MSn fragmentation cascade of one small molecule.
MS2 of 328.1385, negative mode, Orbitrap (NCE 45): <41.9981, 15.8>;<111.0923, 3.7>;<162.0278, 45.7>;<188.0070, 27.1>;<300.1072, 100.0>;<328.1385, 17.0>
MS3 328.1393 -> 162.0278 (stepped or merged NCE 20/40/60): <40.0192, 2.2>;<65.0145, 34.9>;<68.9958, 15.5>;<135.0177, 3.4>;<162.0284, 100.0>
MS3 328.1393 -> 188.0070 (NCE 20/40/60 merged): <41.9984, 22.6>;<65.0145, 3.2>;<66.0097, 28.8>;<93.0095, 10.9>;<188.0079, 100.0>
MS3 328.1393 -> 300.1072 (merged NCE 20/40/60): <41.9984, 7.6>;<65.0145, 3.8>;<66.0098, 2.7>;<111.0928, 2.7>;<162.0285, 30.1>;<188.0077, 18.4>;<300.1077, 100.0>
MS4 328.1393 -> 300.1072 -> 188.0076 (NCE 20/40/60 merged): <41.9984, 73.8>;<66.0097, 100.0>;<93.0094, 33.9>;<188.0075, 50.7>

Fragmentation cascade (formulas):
C14H17F3N5O- -(C9H14N2O)-> C5H3F3N3-
C14H17F3N5O- -(C8H16N2)-> C6HF3N3O-
C14H17F3N5O- -(C2H4)-> C12H13F3N5O- -(C6H12N2)-> C6HF3N3O-
{"adduct": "[M-H]-", "formula": "C14H18F3N5O", "smiles": "O=C(Nc1cc(C(F)(F)F)ncn1)N1CCN(C2CCC2)CC1"}
